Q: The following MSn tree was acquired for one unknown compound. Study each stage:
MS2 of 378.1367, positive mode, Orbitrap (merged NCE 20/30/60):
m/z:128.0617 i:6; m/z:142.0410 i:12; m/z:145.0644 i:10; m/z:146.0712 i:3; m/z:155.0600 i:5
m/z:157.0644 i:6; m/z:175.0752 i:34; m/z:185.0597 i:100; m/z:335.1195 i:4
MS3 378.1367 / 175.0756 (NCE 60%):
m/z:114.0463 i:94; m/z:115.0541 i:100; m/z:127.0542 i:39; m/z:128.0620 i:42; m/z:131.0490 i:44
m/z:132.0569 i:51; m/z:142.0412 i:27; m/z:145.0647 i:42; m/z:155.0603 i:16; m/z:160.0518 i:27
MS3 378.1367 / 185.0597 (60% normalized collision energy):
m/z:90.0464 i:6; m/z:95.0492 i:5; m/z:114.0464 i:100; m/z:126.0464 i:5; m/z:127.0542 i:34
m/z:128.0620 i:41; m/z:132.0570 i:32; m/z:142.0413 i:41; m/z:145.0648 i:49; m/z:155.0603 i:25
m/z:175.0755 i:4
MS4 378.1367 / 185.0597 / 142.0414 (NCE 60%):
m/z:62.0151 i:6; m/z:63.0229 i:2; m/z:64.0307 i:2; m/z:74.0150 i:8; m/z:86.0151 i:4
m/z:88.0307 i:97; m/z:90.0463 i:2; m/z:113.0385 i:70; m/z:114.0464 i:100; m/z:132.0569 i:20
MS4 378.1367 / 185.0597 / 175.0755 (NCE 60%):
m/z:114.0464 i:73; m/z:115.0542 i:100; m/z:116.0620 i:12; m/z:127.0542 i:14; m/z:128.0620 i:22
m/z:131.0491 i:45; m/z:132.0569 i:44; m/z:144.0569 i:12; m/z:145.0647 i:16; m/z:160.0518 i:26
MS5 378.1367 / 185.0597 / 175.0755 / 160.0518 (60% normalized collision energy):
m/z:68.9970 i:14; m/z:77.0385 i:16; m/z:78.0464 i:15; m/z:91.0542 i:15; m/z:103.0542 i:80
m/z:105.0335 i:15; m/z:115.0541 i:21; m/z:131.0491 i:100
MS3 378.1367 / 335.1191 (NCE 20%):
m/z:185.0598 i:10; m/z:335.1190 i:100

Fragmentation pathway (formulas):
C20H17FN5O2+, minus C8H8FN5 gives C12H9O2+, minus C2H3O gives C10H6O+
Q: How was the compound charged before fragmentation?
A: [M+H]+
Q: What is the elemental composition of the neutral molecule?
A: C20H16FN5O2
Q: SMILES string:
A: COc1ccc(C(=O)Nc2ccc(F)c(-n3nnnc3C)c2)c2ccccc12
